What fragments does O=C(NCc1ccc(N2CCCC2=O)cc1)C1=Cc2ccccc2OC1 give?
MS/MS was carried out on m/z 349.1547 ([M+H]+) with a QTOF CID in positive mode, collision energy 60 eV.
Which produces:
MEDIUM, 5-30%: 69.0334 115.0539 118.0656 119.0732 131.0857
TALL, 30-100%: 106.0654 174.0919
CCS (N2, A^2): 190.1
